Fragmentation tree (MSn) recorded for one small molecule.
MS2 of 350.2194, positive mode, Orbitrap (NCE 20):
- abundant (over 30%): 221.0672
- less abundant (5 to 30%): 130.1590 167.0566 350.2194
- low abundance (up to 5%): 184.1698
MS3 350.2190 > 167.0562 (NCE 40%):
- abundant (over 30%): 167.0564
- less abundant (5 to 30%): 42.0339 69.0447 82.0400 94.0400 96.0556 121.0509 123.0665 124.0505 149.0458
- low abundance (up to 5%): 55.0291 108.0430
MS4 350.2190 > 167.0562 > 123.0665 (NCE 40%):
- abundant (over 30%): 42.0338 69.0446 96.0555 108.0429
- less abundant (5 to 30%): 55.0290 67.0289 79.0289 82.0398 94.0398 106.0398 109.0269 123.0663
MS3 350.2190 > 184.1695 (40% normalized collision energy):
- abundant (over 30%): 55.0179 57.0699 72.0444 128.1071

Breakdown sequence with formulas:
C17H28N5O3+ -(C11H21NO)-> C6H7N4O2+ -(CO2)-> C5H7N4+
C17H28N5O3+ -(C6H6N4O2)-> C11H22NO+
Question: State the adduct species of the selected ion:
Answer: [M+H]+
Question: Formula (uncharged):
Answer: C17H27N5O3
Question: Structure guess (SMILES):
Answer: CC(C)CN(CC(C)C)C(=O)CCn1c(=O)c2[nH]cnc2n(C)c1=O
